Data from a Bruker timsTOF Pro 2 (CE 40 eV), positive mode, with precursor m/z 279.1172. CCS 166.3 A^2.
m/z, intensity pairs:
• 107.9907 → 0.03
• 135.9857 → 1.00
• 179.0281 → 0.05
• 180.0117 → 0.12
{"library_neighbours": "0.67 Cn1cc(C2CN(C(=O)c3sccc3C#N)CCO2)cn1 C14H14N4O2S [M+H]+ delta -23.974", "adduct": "[M+H]+", "candidate_formulas": "C14H18N2O2S (+3.7 ppm), C9H19ClN6S (+6.8 ppm), C7H15FN8OS (+9.2 ppm); 28 CHNOPSFCl formulas within 10 ppm", "formula": "C14H18N2O2S", "fragments": "180.0117 C8H6NO2S+, 179.0281 C8H7N2OS+, 135.9857 C6H2NOS+, 107.9907 C5H2NS+", "smiles": "CC(C)(C)C1CN(C(=O)c2cscc2C#N)CCO1"}
